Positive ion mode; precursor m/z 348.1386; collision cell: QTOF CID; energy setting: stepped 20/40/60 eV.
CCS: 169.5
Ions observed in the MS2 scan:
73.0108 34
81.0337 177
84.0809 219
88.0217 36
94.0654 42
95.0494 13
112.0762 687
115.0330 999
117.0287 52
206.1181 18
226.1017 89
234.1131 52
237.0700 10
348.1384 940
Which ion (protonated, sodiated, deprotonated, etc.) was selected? [M+H]+
Monoisotopic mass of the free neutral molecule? 347.1304
Q: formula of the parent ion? C17H22N3O3S+
Fragmentation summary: 226.1017 C10H16N3OS+; 115.0330 C4H7N2S+; 112.0762 C6H10NO+; 84.0809 C5H10N+; 81.0337 C5H5O+
What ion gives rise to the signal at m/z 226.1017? C10H16N3OS+
Q: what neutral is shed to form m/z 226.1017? C7H6O2
Are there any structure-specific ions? 84.0809 = tetrahydropyridinium (piperidine type)
What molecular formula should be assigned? C17H21N3O3S
From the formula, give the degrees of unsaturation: 9
Does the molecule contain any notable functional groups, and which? amide, piperidine, furan, thiazole
Structure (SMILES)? Cc1csc(NC(=O)C2CCN(C(=O)CCc3ccco3)CC2)n1
